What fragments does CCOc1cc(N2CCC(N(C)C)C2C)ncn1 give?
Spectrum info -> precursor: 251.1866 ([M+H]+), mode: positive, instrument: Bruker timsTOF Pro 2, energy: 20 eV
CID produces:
s (over 30%): 206.1294; 251.1873 | m (5 to 30%): 178.0982; 180.1146; 223.1561 | w (up to 5%): 84.0808; 112.1124; 152.0828
CCS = 160.4
